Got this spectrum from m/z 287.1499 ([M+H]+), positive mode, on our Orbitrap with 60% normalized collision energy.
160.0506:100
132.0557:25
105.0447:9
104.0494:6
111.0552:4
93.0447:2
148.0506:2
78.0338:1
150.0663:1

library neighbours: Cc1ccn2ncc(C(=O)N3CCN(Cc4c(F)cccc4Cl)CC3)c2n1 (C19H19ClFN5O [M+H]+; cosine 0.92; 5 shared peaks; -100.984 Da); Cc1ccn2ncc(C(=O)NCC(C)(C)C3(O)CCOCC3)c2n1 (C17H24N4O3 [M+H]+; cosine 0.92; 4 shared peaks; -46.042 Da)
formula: C15H18N4O2
precursor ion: C15H19N4O2+
fragments: 160.0506 C8H6N3O+, 132.0557 C7H6N3+, 104.0494 C7H6N+
rdbe: 9
smiles: CC1(C)OCC2CC21NC(=O)c1cnn2ccc(N)cc12
